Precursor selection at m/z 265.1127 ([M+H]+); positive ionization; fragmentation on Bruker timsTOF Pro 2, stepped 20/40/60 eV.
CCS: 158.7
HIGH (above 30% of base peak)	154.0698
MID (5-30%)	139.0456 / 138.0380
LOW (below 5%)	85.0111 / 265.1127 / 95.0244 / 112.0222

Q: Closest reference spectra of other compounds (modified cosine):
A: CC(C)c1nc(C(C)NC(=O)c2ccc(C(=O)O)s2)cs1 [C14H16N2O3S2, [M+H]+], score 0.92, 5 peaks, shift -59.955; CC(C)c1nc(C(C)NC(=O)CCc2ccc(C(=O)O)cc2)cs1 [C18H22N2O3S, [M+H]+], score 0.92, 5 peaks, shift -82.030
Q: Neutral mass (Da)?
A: 264.1045
Q: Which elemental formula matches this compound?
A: C12H16N4OS
Q: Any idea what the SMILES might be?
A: CC(C)c1nc(C(C)NC(=O)c2cc[nH]n2)cs1
